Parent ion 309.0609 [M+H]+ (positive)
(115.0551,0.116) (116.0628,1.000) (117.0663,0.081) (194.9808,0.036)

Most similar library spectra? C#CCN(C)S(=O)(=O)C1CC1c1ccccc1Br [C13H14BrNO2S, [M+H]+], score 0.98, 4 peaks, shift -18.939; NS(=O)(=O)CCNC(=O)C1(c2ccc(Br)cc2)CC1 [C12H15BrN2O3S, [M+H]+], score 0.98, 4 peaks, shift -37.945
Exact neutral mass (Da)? 308.0524
Neutral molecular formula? C14H17BrN2O
Identify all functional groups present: amide, primary amine, benzene ring, pyrrolidine, aryl bromide
Molecular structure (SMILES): NC1CCN(C(=O)C2(c3ccc(Br)cc3)CC2)C1
Compound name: (3R)-1-[1-(4-bromophenyl)cyclopropanecarbonyl]pyrrolidin-3-amine
Which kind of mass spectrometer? Bruker timsTOF Pro 2
Collision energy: 40 eV
